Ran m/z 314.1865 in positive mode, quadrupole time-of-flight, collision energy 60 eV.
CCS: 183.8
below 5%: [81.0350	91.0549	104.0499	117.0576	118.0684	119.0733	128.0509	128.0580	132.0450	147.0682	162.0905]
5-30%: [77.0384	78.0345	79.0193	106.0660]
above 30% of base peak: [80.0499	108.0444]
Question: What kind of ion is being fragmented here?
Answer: [M+H]+
Question: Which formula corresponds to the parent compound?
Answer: C18H23N3O2
Question: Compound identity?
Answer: {[6-(cyclopropylmethoxy)pyridin-3-yl]methyl}[1-(2-methoxypyridin-4-yl)ethyl]amine
Question: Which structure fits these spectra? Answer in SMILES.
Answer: N(Cc1ccc(OCC2CC2)nc1)C(C)c1ccnc(OC)c1
